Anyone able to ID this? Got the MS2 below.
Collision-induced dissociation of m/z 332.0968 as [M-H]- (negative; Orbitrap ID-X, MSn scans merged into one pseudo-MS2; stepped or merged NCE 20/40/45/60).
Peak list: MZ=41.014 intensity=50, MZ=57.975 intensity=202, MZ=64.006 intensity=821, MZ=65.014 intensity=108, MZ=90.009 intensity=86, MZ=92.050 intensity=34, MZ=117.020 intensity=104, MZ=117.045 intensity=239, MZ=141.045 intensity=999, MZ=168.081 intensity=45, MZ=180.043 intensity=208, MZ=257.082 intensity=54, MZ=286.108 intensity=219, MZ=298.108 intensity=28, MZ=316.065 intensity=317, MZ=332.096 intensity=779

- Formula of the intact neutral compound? C18H15N5S
- Output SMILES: CSc1nc(Nc2ccccc2)c2cnn(-c3ccccc3)c2n1
